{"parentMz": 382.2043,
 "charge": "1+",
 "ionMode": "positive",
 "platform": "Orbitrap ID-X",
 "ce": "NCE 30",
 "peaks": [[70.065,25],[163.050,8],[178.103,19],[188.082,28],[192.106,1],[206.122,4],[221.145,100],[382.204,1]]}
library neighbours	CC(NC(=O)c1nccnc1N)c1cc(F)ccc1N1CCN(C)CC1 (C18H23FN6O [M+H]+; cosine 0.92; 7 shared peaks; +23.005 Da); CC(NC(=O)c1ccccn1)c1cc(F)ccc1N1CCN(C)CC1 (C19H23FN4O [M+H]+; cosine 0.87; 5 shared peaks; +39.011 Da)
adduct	[M+H]+
neutral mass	381.1965
candidate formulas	C18H33F2NOS2 (-0.4 ppm), C13H26ClF2N9 (+0.6 ppm), C21H24FN5O (+1.4 ppm), C13H25F6N5O (+1.8 ppm), C21H32FNS2 (+2.6 ppm); 26 CHNOPSFCl formulas within 5 ppm
formula	C21H24FN5O
precursor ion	C21H25FN5O+
fragments	221.145 C13H18FN2+, 188.082 C10H10N3O+, 70.065 C4H8N+
groups	amide, tertiary amine, aniline nitrogen, benzene ring, pyridine, piperazine, imidazole
smiles	CC(NC(=O)c1cn2ccccc2n1)c1cc(F)ccc1N1CCN(C)CC1
